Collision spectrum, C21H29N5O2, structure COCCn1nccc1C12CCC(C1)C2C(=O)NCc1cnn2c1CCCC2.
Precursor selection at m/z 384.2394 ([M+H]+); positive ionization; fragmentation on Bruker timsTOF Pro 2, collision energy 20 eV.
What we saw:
[123.0921, 0.043], [135.0920, 1.000], [233.1287, 0.082], [262.1553, 0.313], [384.2399, 0.963]
CCS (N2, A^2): 197.8
